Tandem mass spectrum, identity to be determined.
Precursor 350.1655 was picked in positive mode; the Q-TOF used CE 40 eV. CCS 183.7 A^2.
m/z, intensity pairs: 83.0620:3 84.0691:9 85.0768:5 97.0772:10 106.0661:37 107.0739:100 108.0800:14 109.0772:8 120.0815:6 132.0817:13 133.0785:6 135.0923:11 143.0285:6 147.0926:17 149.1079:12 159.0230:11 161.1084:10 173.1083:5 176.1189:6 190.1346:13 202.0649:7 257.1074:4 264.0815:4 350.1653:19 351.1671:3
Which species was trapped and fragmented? [M+H]+. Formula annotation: C16H23N5O2S. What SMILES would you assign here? Cc1cccnc1CN1CCN(S(=O)(=O)c2cn(C)c(C)n2)CC1.
